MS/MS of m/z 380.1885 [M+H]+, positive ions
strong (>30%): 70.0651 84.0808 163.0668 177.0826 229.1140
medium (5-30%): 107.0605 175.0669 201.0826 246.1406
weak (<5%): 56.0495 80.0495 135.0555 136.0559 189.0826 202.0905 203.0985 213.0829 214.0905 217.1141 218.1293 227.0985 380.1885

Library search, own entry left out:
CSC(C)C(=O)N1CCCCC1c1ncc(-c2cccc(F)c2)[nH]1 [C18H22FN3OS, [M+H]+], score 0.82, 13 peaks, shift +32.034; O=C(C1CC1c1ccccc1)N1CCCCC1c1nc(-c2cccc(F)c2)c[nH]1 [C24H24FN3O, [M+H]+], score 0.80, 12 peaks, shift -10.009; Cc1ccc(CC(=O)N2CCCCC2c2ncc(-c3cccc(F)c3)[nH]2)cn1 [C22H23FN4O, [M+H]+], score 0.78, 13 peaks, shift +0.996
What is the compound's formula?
C21H22FN5O
Give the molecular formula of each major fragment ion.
246.1406 C14H17FN3+; 229.1140 C14H14FN2+; 201.0826 C12H10FN2+; 177.0826 C10H10FN2+; 175.0669 C10H8FN2+; 163.0668 C9H8FN2+; 84.0808 C5H10N+; 70.0651 C4H8N+
Which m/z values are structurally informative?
84.0808 = tetrahydropyridinium (piperidine type)
Substructure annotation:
amide; benzene ring; piperidine; imidazole; pyrimidine; aryl fluoride
Annotated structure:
O=C(CCc1cncnc1)N1CCCCC1c1ncc(-c2cccc(F)c2)[nH]1
Instrument:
Orbitrap ID-X
Collision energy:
45% (normalized)
